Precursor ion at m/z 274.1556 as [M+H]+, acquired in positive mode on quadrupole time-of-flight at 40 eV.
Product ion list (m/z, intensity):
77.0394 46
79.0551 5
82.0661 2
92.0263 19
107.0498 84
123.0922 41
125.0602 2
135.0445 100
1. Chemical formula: C15H19N3O2
2. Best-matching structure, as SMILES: COc1cccc(C(=O)NCCc2cc(C)n(C)n2)c1
3. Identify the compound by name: N-[2-(1,5-dimethyl-1H-pyrazol-3-yl)ethyl]-3-methoxybenzamide
